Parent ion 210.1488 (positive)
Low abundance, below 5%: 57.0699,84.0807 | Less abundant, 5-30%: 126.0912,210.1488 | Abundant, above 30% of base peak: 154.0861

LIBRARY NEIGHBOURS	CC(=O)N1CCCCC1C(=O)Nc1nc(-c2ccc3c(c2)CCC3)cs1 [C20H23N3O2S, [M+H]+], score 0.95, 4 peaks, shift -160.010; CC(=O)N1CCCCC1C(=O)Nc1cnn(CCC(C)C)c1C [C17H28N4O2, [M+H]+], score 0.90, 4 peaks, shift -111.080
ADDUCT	[M+H-H2O]+
FORMULA	C12H21NO3
GROUPS	carboxylic acid, amide
SMILES	CC(C)(C)NC(=O)CC1(C(=O)O)CCCC1
INSTRUMENT	Orbitrap ID-X
COLLISION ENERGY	15% (normalized)
